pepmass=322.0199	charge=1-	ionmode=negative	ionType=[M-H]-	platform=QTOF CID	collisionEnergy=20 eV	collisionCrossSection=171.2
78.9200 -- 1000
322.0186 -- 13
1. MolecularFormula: C13H14BrN3O2
2. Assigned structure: CN(Cc1ccc(Br)o1)C(=O)c1cc(C2CC2)[nH]n1
